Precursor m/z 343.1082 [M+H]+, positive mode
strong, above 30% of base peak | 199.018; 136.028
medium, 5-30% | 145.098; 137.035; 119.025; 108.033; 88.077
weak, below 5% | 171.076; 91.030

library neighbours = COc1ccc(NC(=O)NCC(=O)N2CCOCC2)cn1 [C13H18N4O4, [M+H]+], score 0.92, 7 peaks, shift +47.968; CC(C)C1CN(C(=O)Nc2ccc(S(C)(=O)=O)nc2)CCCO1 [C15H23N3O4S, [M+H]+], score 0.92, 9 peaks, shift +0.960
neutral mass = 342.0998
candidate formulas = C13H18N4O5S (+3.3 ppm), C15H15N6O2P (+4.4 ppm), C12H20ClFN2O6 (+4.5 ppm), C14H25ClFO2PS (+7.0 ppm), C18H15F5O (-9.9 ppm); 88 CHNOPSFCl formulas within 10 ppm
formula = C13H18N4O5S
rdbe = 7
smiles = CS(=O)(=O)c1ccc(NC(=O)NCC(=O)N2CCOCC2)cn1
instrument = Bruker timsTOF Pro 2
collision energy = 40 eV
ccs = 185.2
